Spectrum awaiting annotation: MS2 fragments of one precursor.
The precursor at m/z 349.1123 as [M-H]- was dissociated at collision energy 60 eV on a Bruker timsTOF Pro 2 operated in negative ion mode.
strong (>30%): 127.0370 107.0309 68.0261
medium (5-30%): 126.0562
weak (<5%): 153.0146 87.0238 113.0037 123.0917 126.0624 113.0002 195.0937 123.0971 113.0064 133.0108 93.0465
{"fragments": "127.0370 C7H5F2-; 126.0562 C6H8NO2-; 113.0037 C8HO-; 87.0238 C7H3-; 68.0261 C2H2N3-", "formula": "C16H16F2N4O3", "rdbe": "10", "groups": "carboxylic acid, amide, benzene ring, aryl fluoride", "smiles": "O=C(Cc1cc(F)ccc1F)NC1CC(C(=O)O)CC1n1ccnn1", "name": "(3R,4S)-3-[2-(2,5-difluorophenyl)acetamido]-4-(1H-1,2,3-triazol-1-yl)cyclopentane-1-carboxylic acid"}
